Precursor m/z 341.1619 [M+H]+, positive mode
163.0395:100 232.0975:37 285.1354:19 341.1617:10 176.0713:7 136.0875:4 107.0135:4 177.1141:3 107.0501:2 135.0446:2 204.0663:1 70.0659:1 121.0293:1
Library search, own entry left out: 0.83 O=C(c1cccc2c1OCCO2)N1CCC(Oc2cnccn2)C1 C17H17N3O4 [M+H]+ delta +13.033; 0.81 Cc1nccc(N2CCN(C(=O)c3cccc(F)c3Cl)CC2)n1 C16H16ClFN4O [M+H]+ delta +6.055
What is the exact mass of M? 340.1535
Possible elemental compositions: C18H20N4O3 (+3.2 ppm), C16H22F2N4S (+3.8 ppm), C14H24F3N2O2P (+5.5 ppm), C13H26F2N4S2 (-6.1 ppm), C11H25FN6OS2 (+9.1 ppm); 47 CHNOPSFCl formulas within 10 ppm
Give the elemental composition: C18H20N4O3
What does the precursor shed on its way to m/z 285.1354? C3H4O
Inferred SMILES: Cc1nccc(N2CCN(C(=O)c3cccc4c3OCCO4)CC2)n1
Compound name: 4-[4-(2,3-dihydro-1,4-benzodioxine-5-carbonyl)piperazin-1-yl]-2-methylpyrimidine
Instrument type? Bruker timsTOF Pro 2
Which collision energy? 40 eV
CCS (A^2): 187.2
